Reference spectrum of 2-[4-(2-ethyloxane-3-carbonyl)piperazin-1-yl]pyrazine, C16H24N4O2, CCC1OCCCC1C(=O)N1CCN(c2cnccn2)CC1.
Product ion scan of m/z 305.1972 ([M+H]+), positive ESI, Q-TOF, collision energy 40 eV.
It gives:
mz = [122.0721,165.1141,95.0863,113.0969,148.0875,149.0839,191.0934,71.0498,95.0609,93.0706,79.0294,163.0989,133.0640];
intensity = [100,98,48,34,33,26,21,9,6,5,3,2,2];
ion = ["C6H8N3+","C8H13N4+","C7H11+","C7H13O+","C8H10N3+","C7H9N4+","C9H11N4O+","C4H7O+","C5H7N2+","C7H9+","C4H3N2+","C8H11N4+","C9H9O+"]
